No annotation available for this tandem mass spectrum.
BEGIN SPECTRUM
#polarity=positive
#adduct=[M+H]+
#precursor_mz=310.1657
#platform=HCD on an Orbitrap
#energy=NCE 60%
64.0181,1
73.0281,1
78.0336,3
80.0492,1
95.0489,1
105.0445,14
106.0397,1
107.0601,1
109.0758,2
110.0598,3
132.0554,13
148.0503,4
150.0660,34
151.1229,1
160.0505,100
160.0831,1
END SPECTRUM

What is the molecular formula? C17H19N5O
Suggested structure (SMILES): Cc1[nH]nc2ncc(C(=O)N(Cc3ccccn3)C(C)C)cc12
